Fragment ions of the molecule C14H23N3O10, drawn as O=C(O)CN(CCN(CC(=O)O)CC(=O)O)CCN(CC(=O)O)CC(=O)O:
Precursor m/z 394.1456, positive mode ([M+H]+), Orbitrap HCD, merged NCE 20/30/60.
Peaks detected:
abundant (30-100%) at m/z 160.060.
less abundant (5-30%) at m/z 56.049, 74.060, 86.060, 114.055, 132.065, 261.108.
low abundance (0-5%) at m/z 60.044, 88.039, 102.055, 179.073.
